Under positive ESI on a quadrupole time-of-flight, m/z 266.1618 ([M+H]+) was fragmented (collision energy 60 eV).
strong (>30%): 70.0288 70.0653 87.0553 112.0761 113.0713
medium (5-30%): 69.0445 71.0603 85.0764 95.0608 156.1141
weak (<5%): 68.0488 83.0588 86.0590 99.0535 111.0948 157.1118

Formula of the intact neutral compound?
C12H19N5O2
Write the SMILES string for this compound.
CC(=O)N1CCN(C(=O)NCCn2ccnc2)CC1
